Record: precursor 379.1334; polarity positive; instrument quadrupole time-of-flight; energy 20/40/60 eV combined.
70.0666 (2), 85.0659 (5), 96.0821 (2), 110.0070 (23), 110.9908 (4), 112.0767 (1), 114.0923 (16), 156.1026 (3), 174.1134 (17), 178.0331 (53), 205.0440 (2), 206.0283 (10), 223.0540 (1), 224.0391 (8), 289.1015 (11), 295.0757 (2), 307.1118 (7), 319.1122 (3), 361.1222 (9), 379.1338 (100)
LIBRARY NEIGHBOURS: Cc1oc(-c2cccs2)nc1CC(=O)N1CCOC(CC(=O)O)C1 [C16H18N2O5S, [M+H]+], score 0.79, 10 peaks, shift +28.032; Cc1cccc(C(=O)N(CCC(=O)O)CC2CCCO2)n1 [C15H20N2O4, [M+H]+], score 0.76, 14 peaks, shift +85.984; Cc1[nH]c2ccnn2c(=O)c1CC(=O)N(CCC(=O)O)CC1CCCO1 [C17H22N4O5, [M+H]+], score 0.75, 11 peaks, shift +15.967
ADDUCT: [M+H]+
NEUTRAL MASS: 378.1249
CANDIDATE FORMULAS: C21H21F3OS (-1.1 ppm), C18H22N2O5S (+3.1 ppm), C9H24Cl2N8O4 (-9.6 ppm); 131 CHNOPSFCl formulas within 10 ppm
FORMULA: C18H22N2O5S
FRAGMENTS: 361.1222 C18H21N2O4S+, 307.1118 C15H19N2O3S+, 289.1015 C15H17N2O2S+, 206.0283 C10H8NO2S+, 178.0331 C9H8NOS+, 174.1134 C8H16NO3+, 114.0923 C6H12NO+, 85.0659 C5H9O+
SMILES: Cc1oc(-c2cccs2)nc1CC(=O)N(CCC(=O)O)CC1CCCO1
